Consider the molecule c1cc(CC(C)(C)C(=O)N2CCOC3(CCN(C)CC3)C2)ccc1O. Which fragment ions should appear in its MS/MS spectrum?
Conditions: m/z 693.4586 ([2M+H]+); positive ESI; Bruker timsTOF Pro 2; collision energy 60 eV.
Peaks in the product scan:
mz = np.array([107.0499, 110.0969, 149.0961, 171.1499, 304.1912, 347.2337])
intensity = np.array([3, 8, 23, 8, 5, 100])
Ion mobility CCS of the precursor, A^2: 245.6
